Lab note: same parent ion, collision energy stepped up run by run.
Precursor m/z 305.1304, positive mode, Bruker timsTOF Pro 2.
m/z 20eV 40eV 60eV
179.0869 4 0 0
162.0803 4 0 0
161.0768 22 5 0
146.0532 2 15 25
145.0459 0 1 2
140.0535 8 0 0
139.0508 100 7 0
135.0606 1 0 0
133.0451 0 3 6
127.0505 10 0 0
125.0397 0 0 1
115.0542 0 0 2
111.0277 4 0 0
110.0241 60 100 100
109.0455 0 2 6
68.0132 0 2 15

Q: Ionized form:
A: [M+H]+
Q: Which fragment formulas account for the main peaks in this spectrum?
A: 161.0768 C11H10F+; 146.0532 C10H7F+; 127.0505 C5H7N2O2+; 110.0241 C5H4NO2+; 68.0132 C3H2NO+
Q: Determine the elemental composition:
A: C16H17FN2O3
Q: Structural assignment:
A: C1COC(c2ccc(F)cc2)C1CNC(=O)c1ncoc1C
